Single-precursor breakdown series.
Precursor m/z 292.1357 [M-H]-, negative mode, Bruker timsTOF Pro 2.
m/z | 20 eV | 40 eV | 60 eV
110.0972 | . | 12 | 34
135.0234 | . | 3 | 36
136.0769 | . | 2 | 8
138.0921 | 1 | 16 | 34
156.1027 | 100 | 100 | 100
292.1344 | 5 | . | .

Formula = C16H20FNO3
Smiles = O=C(O)CCC1CCCCN1C(=O)Cc1ccc(F)cc1
